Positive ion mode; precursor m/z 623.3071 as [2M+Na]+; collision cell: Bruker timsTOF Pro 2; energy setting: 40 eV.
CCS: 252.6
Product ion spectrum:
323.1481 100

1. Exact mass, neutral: 300.1586
2. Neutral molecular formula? C16H20N4O2
3. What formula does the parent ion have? C32H40N8NaO4+
4. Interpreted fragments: 323.1481 C16H20N4NaO2+
